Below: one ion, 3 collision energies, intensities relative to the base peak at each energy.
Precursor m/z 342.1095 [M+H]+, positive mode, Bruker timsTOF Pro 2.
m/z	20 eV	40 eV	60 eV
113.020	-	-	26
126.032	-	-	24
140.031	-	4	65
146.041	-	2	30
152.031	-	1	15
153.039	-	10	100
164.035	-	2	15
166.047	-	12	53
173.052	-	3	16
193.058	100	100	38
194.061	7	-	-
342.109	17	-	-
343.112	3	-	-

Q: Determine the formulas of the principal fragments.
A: 193.058 C10H7F2N2+; 113.020 C6H3F2+
Q: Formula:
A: C15H17F2N3O2S
Q: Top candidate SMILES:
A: CC1CN(Cc2ccn(-c3ccc(F)cc3F)n2)CCS1(=O)=O
